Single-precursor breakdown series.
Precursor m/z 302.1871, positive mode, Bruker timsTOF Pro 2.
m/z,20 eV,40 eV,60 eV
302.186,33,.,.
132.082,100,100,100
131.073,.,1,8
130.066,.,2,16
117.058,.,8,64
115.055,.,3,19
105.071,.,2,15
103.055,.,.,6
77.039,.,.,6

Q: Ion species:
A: [M+H]+
Q: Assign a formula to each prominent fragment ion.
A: 132.082 C9H10N+; 130.066 C9H8N+; 117.058 C8H7N+; 115.055 C9H7+; 105.071 C8H9+
Q: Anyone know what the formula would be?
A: C17H23N3O2
Q: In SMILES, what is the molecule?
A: CC(=O)N1CCN(C(=O)CN2CCc3ccccc32)C(C)C1
